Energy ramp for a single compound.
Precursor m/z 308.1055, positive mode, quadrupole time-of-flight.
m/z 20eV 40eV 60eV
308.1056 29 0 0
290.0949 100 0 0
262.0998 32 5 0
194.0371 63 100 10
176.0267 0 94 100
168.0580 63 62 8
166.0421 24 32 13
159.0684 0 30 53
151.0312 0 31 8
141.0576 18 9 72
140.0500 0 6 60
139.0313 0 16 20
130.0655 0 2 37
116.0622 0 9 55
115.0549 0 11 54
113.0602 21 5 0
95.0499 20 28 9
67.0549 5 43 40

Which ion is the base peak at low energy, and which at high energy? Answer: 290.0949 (C16H17ClNO2+) and 176.0267 (C10H7ClN+), respectively.
1. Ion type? [M+H]+
2. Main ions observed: 290.0949 C16H17ClNO2+; 262.0998 C15H17ClNO+; 194.0371 C10H9ClNO+; 176.0267 C10H7ClN+; 168.0580 C9H11ClN+; 166.0421 C9H9ClN+; 159.0684 C10H9NO+; 151.0312 C9H8Cl+
3. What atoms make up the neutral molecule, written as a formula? C16H18ClNO3
4. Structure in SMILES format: O=C(O)C1(C(=O)N2CCc3ccc(Cl)cc3C2)CCCC1
5. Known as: 1-(7-chloro-1,2,3,4-tetrahydroisoquinoline-2-carbonyl)cyclopentane-1-carboxylic acid
